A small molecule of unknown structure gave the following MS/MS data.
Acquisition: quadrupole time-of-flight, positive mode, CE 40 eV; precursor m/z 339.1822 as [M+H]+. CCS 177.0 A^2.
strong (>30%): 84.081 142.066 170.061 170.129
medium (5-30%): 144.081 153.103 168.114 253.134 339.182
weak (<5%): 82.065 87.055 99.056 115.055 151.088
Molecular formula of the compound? C19H22N4O2. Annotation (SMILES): O=C(Cc1cnc2ccccc2c1)N1CCCC(N2CCNC2=O)C1. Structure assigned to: 1-{1-[2-(quinolin-3-yl)acetyl]piperidin-3-yl}imidazolidin-2-one.
